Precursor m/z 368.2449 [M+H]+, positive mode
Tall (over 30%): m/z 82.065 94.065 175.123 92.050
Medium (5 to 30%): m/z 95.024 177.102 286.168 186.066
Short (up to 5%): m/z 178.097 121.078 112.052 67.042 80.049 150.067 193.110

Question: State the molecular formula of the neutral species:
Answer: C21H29N5O
Question: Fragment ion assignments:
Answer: 286.168 C15H20N5O+, 186.066 C10H8N3O+, 177.102 C10H13N2O+, 175.123 C11H15N2+, 95.024 C4H3N2O+, 94.065 C6H8N+, 92.050 C6H6N+, 82.065 C5H8N+
Question: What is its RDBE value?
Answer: 10
Question: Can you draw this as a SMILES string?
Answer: O=C(NC1CCN(Cc2cccnc2)CC1)c1ccn(C2CCCCC2)n1
Question: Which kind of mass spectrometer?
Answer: Bruker timsTOF Pro 2
Question: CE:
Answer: 40 eV
Question: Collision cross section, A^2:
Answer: 191.3
